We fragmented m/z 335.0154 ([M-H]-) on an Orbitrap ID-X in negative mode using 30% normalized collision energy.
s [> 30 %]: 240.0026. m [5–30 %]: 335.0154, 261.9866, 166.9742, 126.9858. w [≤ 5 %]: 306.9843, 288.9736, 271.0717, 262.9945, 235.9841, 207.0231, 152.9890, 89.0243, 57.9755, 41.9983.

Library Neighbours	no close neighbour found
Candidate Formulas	C13H8N2O9 (-0.9 ppm), C9H13ClN6O2S2 (-0.9 ppm), C16H13ClO4S (+1.1 ppm), C19H10Cl2N2 (+1.7 ppm), C14H12N2O4S2 (-3.5 ppm); 54 CHNOPSFCl formulas within 5 ppm
Formula	C14H12N2O4S2
Groups	ester; amide; nitrile; thioether; furan; thiophene
Smiles	CCOC(=O)c1sc(NC(=O)c2ccco2)c(SC#N)c1C
